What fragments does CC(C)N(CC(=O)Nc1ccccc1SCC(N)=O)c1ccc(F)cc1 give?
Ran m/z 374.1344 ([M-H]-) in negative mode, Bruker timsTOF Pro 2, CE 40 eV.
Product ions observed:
strong (>30%): 123.015 [C6H5NS-] 124.023 [C6H6NS-] 150.002 [C7H4NOS-]
medium (5-30%): 134.007 [C7H4NS-] 136.023 [C7H6NS-] 138.038 [C7H8NS-] 163.033 [C8H7N2S-] 164.018 181.045 273.050 289.083 [C15H14FN2OS-] 331.129 [C18H20FN2OS-]
weak (<5%): 150.035 178.032 210.093 251.120 [C16H15N2O-]
CCS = 189.0
